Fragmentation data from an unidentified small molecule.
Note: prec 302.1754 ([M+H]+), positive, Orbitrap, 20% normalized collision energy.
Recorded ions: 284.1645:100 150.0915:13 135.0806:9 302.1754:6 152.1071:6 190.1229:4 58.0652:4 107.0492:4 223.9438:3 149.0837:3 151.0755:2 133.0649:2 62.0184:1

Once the [M+H]+ adduct is accounted for, M = 302.1754 - 1.0073 = 301.1681 Da.
5 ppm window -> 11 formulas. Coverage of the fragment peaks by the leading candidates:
C18H23NO3 +1.1 ppm, 97%
C8H21F2N7O3 +2.4 ppm, 95%
C13H24ClN5O +3.9 ppm, 91%
Best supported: C18H23NO3, mass error +1.1 ppm, RDBE 8.
Taking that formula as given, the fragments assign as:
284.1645 C18H22NO2+, loss of water (H2O)
190.1229 C12H16NO+, loss of C6H8O2
152.1071 C9H14NO+, loss of C9H10O2
150.0915 C9H12NO+, loss of C9H12O2
135.0806 C9H11O+, loss of C9H13NO2
107.0492 C7H7O+, loss of C11H17NO2
58.0652 C3H8N+, loss of C15H16O3
Fragment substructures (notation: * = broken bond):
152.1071 *NC(C)COc1ccccc1
150.0915 *NC(C)COc1ccccc1
135.0806 *C(C)COc1ccccc1
107.0492 *COc1ccccc1
Chemical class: Phenylpropanes
Confirmed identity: isoxsuprine, C18H23NO3, CC(COc1ccccc1)NC(C)C(O)c1ccc(O)cc1
